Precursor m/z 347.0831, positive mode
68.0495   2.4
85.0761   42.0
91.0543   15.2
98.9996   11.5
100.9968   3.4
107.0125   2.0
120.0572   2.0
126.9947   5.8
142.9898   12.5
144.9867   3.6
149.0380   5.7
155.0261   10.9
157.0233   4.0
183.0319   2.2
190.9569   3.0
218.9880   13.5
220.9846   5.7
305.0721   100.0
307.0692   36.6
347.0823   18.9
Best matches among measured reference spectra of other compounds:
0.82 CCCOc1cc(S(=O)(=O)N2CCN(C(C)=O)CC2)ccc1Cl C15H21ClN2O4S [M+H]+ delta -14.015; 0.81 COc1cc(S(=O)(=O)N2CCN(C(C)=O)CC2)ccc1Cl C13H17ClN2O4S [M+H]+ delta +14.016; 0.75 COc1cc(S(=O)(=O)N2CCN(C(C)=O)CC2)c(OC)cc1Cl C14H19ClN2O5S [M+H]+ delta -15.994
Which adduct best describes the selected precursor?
[M+H]+
What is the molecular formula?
C14H19ClN2O4S
Identify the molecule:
1-[4-(4-chloro-3-ethoxybenzenesulfonyl)piperazin-1-yl]ethan-1-one
Structural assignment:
CCOc1cc(S(=O)(=O)N2CCN(C(C)=O)CC2)ccc1Cl
Which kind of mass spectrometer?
Bruker timsTOF Pro 2
Which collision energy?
20/40/60 eV combined
Collision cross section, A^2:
182.3
